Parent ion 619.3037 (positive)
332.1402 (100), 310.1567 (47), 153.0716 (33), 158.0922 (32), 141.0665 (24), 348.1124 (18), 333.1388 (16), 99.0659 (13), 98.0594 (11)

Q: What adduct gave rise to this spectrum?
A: [2M+H]+
Q: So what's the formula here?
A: C15H20FN3O3
Q: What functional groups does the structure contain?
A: amide, methoxy, urea, benzene ring, pyrrolidine, aryl fluoride
Q: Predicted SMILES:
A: c1(OC)ccc(C(C)NC(=O)N2CCC(C(N)=O)C2)cc1F
Q: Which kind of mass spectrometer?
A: Bruker timsTOF Pro 2
Q: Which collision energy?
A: 20/40/60 eV combined
Q: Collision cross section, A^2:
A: 227.6
